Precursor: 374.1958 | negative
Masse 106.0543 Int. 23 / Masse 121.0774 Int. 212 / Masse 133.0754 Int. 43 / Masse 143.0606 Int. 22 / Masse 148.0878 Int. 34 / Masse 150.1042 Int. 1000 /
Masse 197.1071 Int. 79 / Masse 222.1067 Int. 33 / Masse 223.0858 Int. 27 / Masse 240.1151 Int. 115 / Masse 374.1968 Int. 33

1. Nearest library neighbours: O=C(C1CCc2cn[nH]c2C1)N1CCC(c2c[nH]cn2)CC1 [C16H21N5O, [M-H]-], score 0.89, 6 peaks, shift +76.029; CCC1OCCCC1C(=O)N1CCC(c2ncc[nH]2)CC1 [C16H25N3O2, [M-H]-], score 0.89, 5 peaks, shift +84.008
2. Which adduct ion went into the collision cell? [M-H]-
3. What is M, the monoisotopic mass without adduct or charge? 375.2059
4. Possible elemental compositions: C16H30ClN5O3 (-1.7 ppm), C25H29NS (+2.7 ppm), C13H29F3N5O2P (+5.3 ppm), C14H31F2N3O4S (+7.3 ppm), C22H25N5O (-7.6 ppm); 49 CHNOPSFCl formulas within 10 ppm
5. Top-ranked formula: C22H25N5O
6. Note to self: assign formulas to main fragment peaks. 240.1151 C14H14N3O-, 197.1071 C13H13N2-, 150.1042 C8H12N3-, 133.0754 C8H9N2-, 121.0774 C7H9N2-
7. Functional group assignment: amide, benzene ring, piperidine, imidazole, pyrazole
8. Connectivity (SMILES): O=C(C1CCn2c(cnc2-c2ccccc2)C1)N1CCC(c2ccn[nH]2)CC1
9. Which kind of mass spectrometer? Bruker timsTOF Pro 2
10. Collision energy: 40 eV
11. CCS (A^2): 197.3
